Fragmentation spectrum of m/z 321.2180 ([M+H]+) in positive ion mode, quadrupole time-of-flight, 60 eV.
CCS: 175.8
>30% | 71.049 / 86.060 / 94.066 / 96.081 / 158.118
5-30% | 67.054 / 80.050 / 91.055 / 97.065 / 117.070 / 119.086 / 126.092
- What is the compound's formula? C18H28N2O3
- Which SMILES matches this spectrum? COCC1CC(OC)CN1CC(=O)NCCc1ccccc1C
